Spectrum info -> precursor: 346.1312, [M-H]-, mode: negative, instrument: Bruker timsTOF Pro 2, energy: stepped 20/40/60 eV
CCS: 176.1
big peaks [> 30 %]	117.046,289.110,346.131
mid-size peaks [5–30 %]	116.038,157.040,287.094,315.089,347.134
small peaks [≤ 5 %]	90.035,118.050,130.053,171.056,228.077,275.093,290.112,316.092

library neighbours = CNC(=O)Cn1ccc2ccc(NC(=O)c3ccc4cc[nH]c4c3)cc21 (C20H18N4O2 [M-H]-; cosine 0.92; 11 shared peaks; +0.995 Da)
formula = C19H17N5O2
smiles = c1cc(NC(=O)c2cccc3[nH]ncc23)cc2c1ccn2CC(=O)NC
